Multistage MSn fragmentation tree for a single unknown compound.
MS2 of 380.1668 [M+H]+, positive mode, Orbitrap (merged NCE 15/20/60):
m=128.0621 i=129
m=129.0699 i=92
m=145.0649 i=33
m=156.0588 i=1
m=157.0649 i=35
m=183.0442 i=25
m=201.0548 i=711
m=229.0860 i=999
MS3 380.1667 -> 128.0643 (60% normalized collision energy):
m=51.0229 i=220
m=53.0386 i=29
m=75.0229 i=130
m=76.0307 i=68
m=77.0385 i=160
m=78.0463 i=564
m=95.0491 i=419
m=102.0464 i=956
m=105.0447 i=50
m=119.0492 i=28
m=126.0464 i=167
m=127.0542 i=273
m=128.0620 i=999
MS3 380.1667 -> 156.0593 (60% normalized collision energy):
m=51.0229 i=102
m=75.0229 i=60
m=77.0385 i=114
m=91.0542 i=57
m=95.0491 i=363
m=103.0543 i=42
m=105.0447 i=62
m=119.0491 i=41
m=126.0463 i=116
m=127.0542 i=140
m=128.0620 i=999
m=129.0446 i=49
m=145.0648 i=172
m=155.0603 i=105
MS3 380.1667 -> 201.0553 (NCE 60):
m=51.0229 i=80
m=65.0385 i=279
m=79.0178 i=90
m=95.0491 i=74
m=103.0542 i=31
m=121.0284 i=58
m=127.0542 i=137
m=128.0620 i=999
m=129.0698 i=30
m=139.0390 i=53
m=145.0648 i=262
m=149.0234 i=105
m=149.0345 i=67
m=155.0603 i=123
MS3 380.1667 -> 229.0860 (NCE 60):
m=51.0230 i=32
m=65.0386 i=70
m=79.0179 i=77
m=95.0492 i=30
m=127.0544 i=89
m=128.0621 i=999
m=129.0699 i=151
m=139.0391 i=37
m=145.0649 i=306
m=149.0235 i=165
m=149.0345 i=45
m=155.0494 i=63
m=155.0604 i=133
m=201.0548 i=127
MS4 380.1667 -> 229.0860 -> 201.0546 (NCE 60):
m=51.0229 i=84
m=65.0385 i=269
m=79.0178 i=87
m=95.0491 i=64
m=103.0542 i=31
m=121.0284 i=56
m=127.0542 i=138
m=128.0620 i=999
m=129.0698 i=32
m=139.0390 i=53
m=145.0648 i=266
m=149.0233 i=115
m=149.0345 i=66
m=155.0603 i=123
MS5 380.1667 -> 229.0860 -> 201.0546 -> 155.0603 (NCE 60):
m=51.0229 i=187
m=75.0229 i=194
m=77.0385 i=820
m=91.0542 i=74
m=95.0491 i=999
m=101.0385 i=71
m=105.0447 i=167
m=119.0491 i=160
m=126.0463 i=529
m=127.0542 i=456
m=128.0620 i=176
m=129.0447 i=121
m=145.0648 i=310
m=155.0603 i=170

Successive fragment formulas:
C20H24F2NO4+ -(C6H11F2NO)-> C14H13O3+ -(C2H4)-> C12H9O3+
formula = C20H23F2NO4
smiles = CCOC(=O)c1ccc(-c2ccc(CN3CCC(O)(C(F)F)CC3)o2)cc1
